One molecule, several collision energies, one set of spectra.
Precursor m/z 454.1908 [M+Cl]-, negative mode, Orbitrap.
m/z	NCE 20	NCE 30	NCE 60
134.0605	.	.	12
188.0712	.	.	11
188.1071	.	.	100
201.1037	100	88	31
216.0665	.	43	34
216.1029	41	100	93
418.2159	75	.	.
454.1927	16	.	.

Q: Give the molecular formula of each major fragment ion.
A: 216.1029 C13H14NO2-; 216.0665 C12H10NO3-; 201.1037 C12H13N2O-; 188.0712 C11H10NO2-; 134.0605 C8H8NO-
Q: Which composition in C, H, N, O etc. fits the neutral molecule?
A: C25H29N3O3
Q: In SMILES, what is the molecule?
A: CC(C)c1ccc(NC(=O)C2CC(=O)N(c3cccc(NC(=O)C4CCC4)c3)C2)cc1
Q: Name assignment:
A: 1-(3-CYCLOBUTANEAMIDOPHENYL)-5-OXO-N-[4-(PROPAN-2-YL)PHENYL]PYRROLIDINE-3-CARBOXAMIDE
